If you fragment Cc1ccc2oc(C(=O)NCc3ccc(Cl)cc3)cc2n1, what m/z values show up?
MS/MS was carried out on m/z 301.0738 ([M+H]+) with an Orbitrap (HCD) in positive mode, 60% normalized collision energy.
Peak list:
79.054 16 C6H7+
95.049 3
104.049 3 C7H6N+
106.065 17 C7H8N+
124.075 9
125.015 21 C7H6Cl+
133.052 3
134.060 100 C8H8NO+
148.063 3 C8H8N2O+
162.055 11 C9H8NO2+
177.066 2 C9H9N2O2+
301.075 2
